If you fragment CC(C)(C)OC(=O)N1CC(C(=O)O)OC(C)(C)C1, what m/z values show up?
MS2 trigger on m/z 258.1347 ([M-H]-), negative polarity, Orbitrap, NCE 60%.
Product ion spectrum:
strong (>30%): 57.0340 73.0652 43.0184
medium (5-30%): 41.0027 158.0812
